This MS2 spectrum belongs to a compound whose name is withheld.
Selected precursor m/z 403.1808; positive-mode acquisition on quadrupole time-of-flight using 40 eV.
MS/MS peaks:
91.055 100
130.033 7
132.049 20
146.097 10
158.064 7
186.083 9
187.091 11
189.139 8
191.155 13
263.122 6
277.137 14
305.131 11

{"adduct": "[M+H]+", "formula": "C20H26N4O3S", "smiles": "Cc1cc(NC(=O)CSCC(=O)N2CCCN(Cc3ccccc3)CC2)no1"}
